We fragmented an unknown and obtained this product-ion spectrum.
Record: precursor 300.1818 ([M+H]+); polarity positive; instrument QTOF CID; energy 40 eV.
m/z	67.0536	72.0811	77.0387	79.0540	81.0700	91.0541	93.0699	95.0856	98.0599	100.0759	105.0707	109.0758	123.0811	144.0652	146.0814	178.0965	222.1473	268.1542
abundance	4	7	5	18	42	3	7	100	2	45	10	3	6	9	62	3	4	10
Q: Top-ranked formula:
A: C15H25NO5
Q: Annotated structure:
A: COC1CCCC(CC(=O)N2CC(C)OC(C(=O)O)C2)C1
